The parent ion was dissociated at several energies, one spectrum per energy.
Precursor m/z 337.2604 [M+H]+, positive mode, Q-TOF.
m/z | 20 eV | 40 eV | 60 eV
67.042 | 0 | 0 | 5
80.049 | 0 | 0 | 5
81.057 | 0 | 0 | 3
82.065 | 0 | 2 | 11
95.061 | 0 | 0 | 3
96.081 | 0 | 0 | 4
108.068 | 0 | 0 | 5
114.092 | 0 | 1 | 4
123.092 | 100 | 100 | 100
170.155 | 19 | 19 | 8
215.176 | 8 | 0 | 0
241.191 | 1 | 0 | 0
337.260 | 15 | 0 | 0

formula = C18H32N4O2
smiles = Cc1nn(C)cc1C(C)NC(=O)C(C(C)C)N1CC(C)OC(C)C1
name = N-[1-(1,3-dimethyl-1H-pyrazol-4-yl)ethyl]-2-(2,6-dimethylmorpholin-4-yl)-3-methylbutanamide
